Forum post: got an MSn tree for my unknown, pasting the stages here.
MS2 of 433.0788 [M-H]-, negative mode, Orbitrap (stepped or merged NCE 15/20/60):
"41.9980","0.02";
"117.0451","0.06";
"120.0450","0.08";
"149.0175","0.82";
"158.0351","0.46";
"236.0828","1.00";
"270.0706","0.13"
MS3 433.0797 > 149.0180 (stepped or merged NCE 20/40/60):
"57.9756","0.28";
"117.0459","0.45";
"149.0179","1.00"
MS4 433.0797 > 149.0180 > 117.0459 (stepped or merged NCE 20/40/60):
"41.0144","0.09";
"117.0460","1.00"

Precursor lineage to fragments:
C22H17N4O2S2- -(C15H12N2O2S)-> C7H5N2S- -(S)-> C7H5N2-
{"formula": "C22H18N4O2S2", "smiles": "O=C(NC(=S)Nc1ccccc1NC(=S)NC(=O)c1ccccc1)c1ccccc1"}
